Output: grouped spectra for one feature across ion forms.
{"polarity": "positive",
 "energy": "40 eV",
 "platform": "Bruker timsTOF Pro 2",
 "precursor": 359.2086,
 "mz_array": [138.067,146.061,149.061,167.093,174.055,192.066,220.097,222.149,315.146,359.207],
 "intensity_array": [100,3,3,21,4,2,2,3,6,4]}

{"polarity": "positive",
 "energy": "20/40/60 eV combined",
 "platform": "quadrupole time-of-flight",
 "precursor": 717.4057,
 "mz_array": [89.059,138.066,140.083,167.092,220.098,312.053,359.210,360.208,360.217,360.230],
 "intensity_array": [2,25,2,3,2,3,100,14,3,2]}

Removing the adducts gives 358.2013 from 359.2086 as [M+H]+; 358.1992 from 717.4057 as [2M+H]+.
Q: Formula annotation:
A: C19H26N4O3
Q: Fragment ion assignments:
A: from the [2M+H]+ precursor, 359.210 C19H27N4O3+, 167.092 C7H11N4O+, 138.066 C6H8N3O+
Q: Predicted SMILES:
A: c1(OCC)cc2c(cc1OCC)CN(C(=O)c1c(C)nn(C)c1N)CC2
Q: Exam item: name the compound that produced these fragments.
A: 4-(6,7-diethoxy-1,2,3,4-tetrahydroisoquinoline-2-carbonyl)-1,3-dimethyl-1H-pyrazol-5-amine
